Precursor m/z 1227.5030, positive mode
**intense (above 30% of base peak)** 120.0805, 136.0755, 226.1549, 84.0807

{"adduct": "[M+H]+", "formula": "C52H74N16O15S2", "precursor_ion": "C52H75N16O15S2+", "diagnostic_ions": "136.0755 = tyrosine immonium; 120.0805 = phenylalanine immonium", "name": "Terlipressin", "smiles": "NCCCCC(NC(=O)C1CCCN1C(=O)C1CSSCC(NC(=O)CNC(=O)CNC(=O)CN)C(=O)NC(Cc2ccc(O)cc2)C(=O)NC(Cc2ccccc2)C(=O)NC(CCC(N)=O)C(=O)NC(CC(N)=O)C(=O)N1)C(=O)NCC(N)=O", "instrument": "Orbitrap ID-X", "collision_energy": "NCE 20/30/60 merged"}
